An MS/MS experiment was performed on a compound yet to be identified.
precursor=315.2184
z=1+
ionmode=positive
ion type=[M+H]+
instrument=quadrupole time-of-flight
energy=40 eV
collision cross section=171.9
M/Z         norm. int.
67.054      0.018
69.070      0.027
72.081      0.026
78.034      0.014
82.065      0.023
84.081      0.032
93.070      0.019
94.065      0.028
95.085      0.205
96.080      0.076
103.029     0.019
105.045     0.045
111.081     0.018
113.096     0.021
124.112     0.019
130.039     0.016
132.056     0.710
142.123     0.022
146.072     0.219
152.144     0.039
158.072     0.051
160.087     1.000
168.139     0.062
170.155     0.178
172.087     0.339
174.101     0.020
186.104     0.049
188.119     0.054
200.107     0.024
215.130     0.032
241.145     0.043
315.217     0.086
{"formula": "C18H26N4O", "smiles": "CC1(C)CCC(CN2CCCN(c3ncccc3C#N)CC2)O1"}
